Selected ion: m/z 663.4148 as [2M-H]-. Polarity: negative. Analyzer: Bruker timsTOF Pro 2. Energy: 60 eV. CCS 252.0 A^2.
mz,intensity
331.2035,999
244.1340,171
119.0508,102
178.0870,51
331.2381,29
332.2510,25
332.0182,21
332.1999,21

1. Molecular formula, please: C19H28N2O3
2. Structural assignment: c1ccc(C(C)NC(=O)CC2(N3CCOCC3)CCCC2)cc1O
